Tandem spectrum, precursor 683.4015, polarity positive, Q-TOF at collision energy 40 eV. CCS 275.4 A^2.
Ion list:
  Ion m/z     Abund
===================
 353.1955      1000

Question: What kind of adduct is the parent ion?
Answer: [2M+Na]+
Question: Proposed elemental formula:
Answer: C18H26N4O2
Question: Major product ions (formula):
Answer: 353.1955 C18H26N4NaO2+
